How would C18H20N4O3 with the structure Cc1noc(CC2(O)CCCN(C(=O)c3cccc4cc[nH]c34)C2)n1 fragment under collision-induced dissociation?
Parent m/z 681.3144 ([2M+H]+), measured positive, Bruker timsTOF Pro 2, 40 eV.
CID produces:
large, > 30 %: [341.162 [C18H21N4O3+] / 180.112 [C9H14N3O+] / 144.045 [C9H6NO+]]
medium, 5–30 %: [144.041]
CCS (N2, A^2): 252.4
